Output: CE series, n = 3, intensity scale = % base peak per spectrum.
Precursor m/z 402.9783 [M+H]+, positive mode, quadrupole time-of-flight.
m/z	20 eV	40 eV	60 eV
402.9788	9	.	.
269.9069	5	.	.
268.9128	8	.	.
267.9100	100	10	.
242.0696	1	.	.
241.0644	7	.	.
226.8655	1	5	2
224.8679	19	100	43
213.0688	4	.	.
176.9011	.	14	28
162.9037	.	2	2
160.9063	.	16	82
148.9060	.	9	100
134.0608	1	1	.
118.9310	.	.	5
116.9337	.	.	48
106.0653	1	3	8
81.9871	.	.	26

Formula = C14H15BrN2O3S2
Smiles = Cc1ccccc1NC(=O)CN(C)S(=O)(=O)c1ccc(Br)s1
